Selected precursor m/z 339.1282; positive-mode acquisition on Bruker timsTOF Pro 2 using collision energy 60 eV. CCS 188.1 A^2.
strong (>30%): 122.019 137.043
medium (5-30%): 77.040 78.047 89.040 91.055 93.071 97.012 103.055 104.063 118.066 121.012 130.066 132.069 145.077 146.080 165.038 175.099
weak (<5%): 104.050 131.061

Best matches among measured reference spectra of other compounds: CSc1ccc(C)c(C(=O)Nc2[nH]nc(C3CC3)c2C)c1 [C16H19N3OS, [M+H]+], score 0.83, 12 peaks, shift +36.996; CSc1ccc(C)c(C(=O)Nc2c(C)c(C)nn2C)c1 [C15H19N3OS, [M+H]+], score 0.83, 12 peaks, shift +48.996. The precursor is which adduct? [M+H]+. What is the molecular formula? C18H18N4OS. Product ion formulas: 137.043 C8H9S+, 122.019 C7H6S+, 91.055 C7H7+. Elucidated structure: [nH]1nc(-c2ccncc2)c(C)c1NC(=O)c1cc(SC)ccc1C. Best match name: 2-methyl-N-[4-methyl-3-(pyridin-4-yl)-1H-pyrazol-5-yl]-5-(methylsulfanyl)benzamide.
